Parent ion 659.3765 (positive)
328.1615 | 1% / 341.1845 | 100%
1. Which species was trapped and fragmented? [2M+Na]+
2. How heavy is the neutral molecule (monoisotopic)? 318.1943
3. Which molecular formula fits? C18H26N2O3
4. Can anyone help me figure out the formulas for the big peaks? 341.1845 C18H26N2NaO3+
5. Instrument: Bruker timsTOF Pro 2
6. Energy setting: stepped 20/40/60 eV
7. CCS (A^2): 252.2
